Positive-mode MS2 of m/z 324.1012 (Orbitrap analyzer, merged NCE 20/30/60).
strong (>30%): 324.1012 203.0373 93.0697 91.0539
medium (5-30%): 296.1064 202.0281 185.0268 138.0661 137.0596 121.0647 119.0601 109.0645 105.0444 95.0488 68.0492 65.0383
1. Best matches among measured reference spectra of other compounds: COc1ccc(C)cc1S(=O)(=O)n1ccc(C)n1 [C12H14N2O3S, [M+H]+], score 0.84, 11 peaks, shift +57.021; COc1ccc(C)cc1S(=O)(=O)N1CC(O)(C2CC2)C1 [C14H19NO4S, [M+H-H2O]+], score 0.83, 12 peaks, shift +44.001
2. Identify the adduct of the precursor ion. [M+H]+
3. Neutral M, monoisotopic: 323.0940
4. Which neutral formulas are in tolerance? C14H17N3O4S (-0.2 ppm), C12H19F2N3OS2 (+0.5 ppm), C11H21ClF3NO2S (+1.7 ppm), C15H18FN3S2 (+4.0 ppm); 32 CHNOPSFCl formulas within 5 ppm
5. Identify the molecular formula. C14H17N3O4S
6. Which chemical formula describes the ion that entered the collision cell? C14H18N3O4S+
7. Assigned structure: COc1ccc(C)cc1S(=O)(=O)N1CCC(c2ncon2)C1
